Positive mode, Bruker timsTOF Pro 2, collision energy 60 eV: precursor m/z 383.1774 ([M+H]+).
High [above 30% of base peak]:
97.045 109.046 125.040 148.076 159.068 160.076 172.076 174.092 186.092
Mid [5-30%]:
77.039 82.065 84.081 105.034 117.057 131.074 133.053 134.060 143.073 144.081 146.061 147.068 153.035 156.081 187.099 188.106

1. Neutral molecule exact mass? 382.1693
2. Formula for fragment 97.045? C6H6F+
3. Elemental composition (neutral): C22H23FN2O3
4. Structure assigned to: 2-(2-fluorophenyl)-2-[4-(5-methoxy-1H-indol-3-yl)piperidin-1-yl]acetic acid
5. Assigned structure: COc1ccc2[nH]cc(C3CCN(C(C(=O)O)c4ccccc4F)CC3)c2c1
